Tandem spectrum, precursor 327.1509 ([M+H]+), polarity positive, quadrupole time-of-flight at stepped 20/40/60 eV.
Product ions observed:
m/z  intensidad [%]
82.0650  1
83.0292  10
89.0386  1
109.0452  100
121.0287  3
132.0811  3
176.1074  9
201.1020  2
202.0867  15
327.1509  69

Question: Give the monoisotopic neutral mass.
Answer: 326.1431
Question: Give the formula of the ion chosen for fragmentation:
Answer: C19H20FN2O2+
Question: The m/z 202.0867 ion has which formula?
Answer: C12H12NO2+
Question: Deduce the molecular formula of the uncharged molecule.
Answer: C19H19FN2O2
Question: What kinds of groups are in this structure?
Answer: amide; lactam; benzene ring; aryl fluoride
Question: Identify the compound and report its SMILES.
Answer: O=C(NCc1ccccc1F)c1ccc(N2CCCCC2=O)cc1
